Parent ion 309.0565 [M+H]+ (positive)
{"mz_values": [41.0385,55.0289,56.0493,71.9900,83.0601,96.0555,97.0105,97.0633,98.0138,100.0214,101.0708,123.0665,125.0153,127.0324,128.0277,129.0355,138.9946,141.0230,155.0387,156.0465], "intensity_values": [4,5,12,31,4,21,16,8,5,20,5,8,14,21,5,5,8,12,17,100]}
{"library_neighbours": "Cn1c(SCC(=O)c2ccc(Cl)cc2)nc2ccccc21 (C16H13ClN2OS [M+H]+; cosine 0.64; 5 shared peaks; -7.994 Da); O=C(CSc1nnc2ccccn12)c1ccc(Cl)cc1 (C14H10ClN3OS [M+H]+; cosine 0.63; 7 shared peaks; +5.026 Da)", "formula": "C13H13ClN4OS", "fragments": "156.0465 C5H8N4S+; 155.0387 C5H7N4S+; 125.0153 C7H6Cl+; 96.0555 C4H6N3+; 71.9900 C2H2NS+", "diagnostic_ions": "125.0153 = chlorobenzyl", "rdbe": "9", "smiles": "O=C(CSC1=NNC2=NCCCN21)c1ccc(Cl)cc1", "instrument": "Orbitrap ID-X", "collision_energy": "NCE 60"}
